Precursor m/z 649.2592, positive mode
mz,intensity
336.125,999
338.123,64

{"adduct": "[2M+Na]+", "formula": "C15H23NO4S", "fragments": "336.125 C15H23NNaO4S+", "instrument": "Bruker timsTOF Pro 2", "collision_energy": "20 eV", "ccs": "257.0"}
